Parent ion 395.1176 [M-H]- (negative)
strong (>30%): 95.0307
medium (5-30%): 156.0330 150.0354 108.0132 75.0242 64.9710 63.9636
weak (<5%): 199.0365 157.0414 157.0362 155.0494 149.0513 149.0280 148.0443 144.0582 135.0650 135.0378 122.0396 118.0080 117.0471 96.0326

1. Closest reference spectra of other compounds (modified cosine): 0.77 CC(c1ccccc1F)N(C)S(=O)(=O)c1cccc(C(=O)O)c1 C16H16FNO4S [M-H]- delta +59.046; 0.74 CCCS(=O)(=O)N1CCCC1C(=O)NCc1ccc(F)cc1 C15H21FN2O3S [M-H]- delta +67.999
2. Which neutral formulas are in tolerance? C16H22F2O9 (+4.3 ppm), C17H21FN4O4S (-4.7 ppm), C18H27Cl2FO4 (-5.5 ppm), C10H23F2N4O8P (+6.9 ppm); 171 CHNOPSFCl formulas within 10 ppm
3. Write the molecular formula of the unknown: C17H21FN4O4S
4. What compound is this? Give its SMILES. CN(C)S(=O)(=O)C1CCCN(C(=O)c2nn(-c3ccccc3F)cc2O)C1
5. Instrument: Bruker timsTOF Pro 2
6. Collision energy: 60 eV
7. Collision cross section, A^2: 191.1
